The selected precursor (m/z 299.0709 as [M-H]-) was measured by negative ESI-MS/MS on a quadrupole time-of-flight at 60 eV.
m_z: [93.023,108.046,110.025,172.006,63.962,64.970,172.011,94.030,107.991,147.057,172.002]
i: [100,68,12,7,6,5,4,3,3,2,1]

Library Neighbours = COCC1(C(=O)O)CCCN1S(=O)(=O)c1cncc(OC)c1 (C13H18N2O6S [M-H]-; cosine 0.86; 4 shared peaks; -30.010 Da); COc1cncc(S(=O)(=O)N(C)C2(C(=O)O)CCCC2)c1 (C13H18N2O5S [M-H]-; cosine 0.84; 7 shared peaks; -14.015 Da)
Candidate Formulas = C12H16N2O5S (+0.6 ppm), C13H17FN2OS2 (+5.1 ppm), C13H17O6P (+6.3 ppm), C18H11F3O (+6.6 ppm); 58 CHNOPSFCl formulas within 10 ppm
Formula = C12H16N2O5S
Fragments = 172.006 C6H6NO3S-; 108.046 C6H6NO-; 93.023 C5H3NO-
Smiles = COc1cncc(S(=O)(=O)N(CCC(=O)O)C2CC2)c1
